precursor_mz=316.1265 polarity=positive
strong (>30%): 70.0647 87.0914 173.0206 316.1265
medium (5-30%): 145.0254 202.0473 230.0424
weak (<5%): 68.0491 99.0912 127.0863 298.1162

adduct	[M+H]+
formula	C14H16F3N3O2
smiles	NC1CCN(C(=O)CNC(=O)c2cccc(C(F)(F)F)c2)C1
instrument	Orbitrap ID-X
collision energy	merged NCE 20/30/60
